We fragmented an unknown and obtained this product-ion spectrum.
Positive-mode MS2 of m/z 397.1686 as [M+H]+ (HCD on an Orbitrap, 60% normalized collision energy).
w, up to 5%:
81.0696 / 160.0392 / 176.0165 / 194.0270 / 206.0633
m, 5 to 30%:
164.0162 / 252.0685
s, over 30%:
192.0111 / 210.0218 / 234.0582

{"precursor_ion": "C21H25N4O2S+", "fragments": "234.0582 C12H12NO2S+, 194.0270 C9H8NO2S+, 192.0111 C9H6NO2S+, 164.0162 C8H6NOS+", "formula": "C21H24N4O2S", "smiles": "CCCn1ccc2sc(C)c(C(=O)N3CCN(c4ccccn4)CC3)c2c1=O", "name": "2-METHYL-5-PROPYL-3-[4-(PYRIDIN-2-YL)PIPERAZINE-1-CARBONYL]-4H,5H-THIENO[3,2-C]PYRIDIN-4-ONE"}
